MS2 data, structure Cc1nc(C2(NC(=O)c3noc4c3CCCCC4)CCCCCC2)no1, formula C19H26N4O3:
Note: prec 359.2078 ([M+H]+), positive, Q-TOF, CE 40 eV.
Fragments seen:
137.1079  100 (C8H13N2+)
164.0711  65 (C9H10NO2+)
95.0858  52 (C7H11+)
179.1185  27 (C10H15N2O+)
181.0977  10 (C9H13N2O2+)
120.0810  9 (C8H10N+)
93.0701  9 (C7H9+)
67.0545  5 (C5H7+)
109.0767  5 (C6H9N2+)
110.0968  2 (C7H12N+)
